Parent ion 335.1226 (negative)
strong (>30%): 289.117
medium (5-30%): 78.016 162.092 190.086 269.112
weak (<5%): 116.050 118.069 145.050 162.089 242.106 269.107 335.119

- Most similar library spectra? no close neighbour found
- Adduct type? [M+HCOO]-
- Assigned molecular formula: C13H17F3N2O2
- Which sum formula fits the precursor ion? C14H18F3N2O4-
- What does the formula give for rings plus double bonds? 5
- Which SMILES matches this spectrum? CCOCc1ccc(CNC(=O)NCC(F)(F)F)cc1
- Which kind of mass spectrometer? Bruker timsTOF Pro 2
- Which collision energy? stepped 20/40/60 eV
- Collision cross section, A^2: 180.6
